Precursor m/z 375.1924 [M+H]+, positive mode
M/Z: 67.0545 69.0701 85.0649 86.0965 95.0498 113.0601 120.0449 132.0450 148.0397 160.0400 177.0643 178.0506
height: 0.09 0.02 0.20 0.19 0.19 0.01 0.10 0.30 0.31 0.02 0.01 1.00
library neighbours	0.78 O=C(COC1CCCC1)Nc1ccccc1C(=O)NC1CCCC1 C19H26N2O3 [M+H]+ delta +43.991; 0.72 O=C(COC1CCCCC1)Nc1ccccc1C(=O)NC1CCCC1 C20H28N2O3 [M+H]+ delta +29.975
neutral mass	374.1842
formula	C20H26N2O5
fragments	178.0506 C9H8NO3+, 148.0397 C8H6NO2+, 132.0450 C8H6NO+
smiles	O=C(COC(=O)C1(O)CCCC1)Nc1ccccc1C(=O)NC1CCCC1
instrument	Bruker timsTOF Pro 2
collision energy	40 eV
ccs	194.8
